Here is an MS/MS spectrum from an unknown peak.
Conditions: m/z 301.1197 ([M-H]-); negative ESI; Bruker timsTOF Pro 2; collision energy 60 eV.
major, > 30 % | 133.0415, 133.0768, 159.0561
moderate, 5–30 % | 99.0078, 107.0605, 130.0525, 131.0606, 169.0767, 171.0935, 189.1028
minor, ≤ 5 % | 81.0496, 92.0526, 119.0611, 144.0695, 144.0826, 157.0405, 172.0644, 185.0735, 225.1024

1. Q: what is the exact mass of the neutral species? 302.1267
2. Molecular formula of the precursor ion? C16H17N2O4-
3. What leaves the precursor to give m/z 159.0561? C7H10O3
4. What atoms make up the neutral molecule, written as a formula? C16H18N2O4
5. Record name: 5-oxo-1-[3-(2-oxopiperidin-1-yl)phenyl]pyrrolidine-3-carboxylic acid
6. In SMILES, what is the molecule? O=C(O)C1CC(=O)N(c2cccc(N3CCCCC3=O)c2)C1
